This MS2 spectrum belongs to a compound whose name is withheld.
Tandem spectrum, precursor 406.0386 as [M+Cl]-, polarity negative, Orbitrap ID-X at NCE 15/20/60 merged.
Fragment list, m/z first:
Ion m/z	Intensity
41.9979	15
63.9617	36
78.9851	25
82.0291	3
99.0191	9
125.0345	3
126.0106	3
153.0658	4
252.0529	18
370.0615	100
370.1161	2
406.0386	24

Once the [M+Cl]- adduct is accounted for, M = 406.0386 - 34.9694 = 371.0692 Da.
Mass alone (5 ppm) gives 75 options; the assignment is C15H18ClN3O4S, error -3.9 ppm, RDBE 8.
Observed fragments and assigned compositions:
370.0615 C15H17ClN3O4S-, loss of hydrogen chloride (ClH)
252.0529 C11H11ClN3O2-, loss of C4H7ClO2S
153.0658 C7H9N2O2-, loss of C8H9Cl2NO2S
99.0191 C3H3N2O2-, loss of C12H15Cl2NO2S
78.9851 CH3O2S-, loss of C14H15Cl2N3O2
63.9617 O2S-, loss of C15H18Cl2N3O2
41.9979 CNO-, loss of C14H18Cl2N2O3S; cyanate
Product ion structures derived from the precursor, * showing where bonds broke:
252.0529 *NC(=O)CN1CCN(c2cccc(Cl)c2)C1=O
With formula C15H18ClN3O4S, the structure that explains the spectrum is O=C(CN1CCN(c2cccc(Cl)c2)C1=O)NC1CCS(=O)(=O)C1.
